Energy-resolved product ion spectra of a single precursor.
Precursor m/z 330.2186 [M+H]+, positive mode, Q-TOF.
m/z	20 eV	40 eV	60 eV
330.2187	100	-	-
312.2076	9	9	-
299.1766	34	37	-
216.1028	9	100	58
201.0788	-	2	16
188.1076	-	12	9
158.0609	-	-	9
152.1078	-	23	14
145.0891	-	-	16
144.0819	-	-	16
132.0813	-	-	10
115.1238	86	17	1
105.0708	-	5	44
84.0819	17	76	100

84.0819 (C5H10N+) becomes the base peak at high energy, while 330.2187 (C19H28N3O2+) holds that role at low energy.
fragments: 299.1766 C18H23N2O2+, 216.1028 C13H14NO2+, 201.0788 C12H11NO2+, 188.1076 C12H14NO+, 152.1078 C9H14NO+, 145.0891 C10H11N+, 144.0819 C10H10N+, 115.1238 C6H15N2+
formula: C19H27N3O2
smiles: C1CCN(C(=O)C2CCN(c3ccc(C)c(C)c3)C2=O)C1CNC
name: 1-(3,4-dimethylphenyl)-3-{2-[(methylamino)methyl]pyrrolidine-1-carbonyl}pyrrolidin-2-one
